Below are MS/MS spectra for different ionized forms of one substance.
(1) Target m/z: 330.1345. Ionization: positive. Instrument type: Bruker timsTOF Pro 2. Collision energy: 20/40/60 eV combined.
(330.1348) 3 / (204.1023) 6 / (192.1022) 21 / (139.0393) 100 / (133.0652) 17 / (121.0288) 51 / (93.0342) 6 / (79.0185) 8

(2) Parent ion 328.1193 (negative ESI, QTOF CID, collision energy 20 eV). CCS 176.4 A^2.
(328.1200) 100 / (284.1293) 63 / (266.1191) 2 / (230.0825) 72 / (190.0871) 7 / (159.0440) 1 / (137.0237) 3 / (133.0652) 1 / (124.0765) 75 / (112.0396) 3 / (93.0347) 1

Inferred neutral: 329.1272 from 330.1345 as [M+H]+, 329.1266 from 328.1193 as [M-H]-
formula	C18H19NO5
fragments	from the [M+H]+ precursor, 192.1022 C11H14NO2+; 139.0393 C7H7O3+; 133.0652 C9H9O+; 121.0288 C7H5O2+; 79.0185 C5H3O+
smiles	Cc1oc(CN(C)C(=O)Cc2ccc3c(c2)CCO3)cc1C(=O)O
